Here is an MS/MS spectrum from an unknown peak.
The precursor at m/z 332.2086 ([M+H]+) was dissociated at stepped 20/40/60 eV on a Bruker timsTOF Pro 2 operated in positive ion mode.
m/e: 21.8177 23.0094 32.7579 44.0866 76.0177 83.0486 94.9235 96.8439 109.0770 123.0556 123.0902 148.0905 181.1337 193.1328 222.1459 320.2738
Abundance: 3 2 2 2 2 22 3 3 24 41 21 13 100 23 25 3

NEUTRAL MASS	331.2008
FORMULA	C17H25N5O2
RDBE	8
GROUPS	amide, pyrazole
SMILES	Cc1nn(C)c(C)c1C1OCCC1CNC(=O)c1n[nH]c(C)c1C
